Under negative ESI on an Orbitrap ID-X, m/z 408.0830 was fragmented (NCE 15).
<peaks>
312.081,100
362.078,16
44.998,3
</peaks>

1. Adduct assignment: [M+HCOO]-
2. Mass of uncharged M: 363.0853
3. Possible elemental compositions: C14H14ClN7O3 (+0.4 ppm), C13H14N7O4P (+0.8 ppm), C17H15F2N3O2S (-1.4 ppm), C12H18FN5O3S2 (+3.5 ppm); 60 CHNOPSFCl formulas within 5 ppm
4. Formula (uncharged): C17H15F2N3O2S
5. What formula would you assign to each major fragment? 362.078 C17H14F2N3O2S-, 312.081 C16H14N3O2S-
6. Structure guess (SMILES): O=C(NCCn1cc(-c2ccoc2)cn1)c1ccccc1SC(F)F
